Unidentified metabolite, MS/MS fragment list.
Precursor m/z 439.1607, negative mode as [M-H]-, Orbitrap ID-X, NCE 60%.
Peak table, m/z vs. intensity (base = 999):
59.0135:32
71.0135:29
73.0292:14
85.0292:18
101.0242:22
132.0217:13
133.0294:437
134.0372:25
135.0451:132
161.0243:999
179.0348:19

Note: [M-H]- assumed; M = 439.1607 + 1.0073 = 440.1680 Da.
Candidate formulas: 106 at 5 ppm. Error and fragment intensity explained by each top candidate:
C15H21FN10O5 -0.1 ppm, 100%
C21H28O10 -0.6 ppm, 100%
C17H24F4N4O5 -0.7 ppm, 100%
C16H25N8O5P -1.3 ppm, 100%
C17H25ClN8O4 -1.7 ppm, 100%
Candidate C21H28O10 preferred (-0.6 ppm, RDBE 8); candidates such as C15H21FN10O5 achieve the same coverage only with more heteroatom kinds.
Main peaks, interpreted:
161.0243 C9H5O3-, loss of C12H22O7
135.0451 C8H7O2-, loss of C13H20O8
133.0294 C8H5O2-, loss of C13H22O8
59.0135 C2H3O2-, loss of C19H24O8; acetate or sugar cross-ring ion
Pathway/superclass/class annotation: Shikimates and Phenylpropanoids / Phenylpropanoids (C6-C3) / Cinnamic acids and derivatives
Final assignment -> Grandidentoside, C21H28O10, O(C1CCCCC1O)C1OC(CO)C(O)C(O)C1OC(=O)C=Cc1ccc(O)c(O)c1
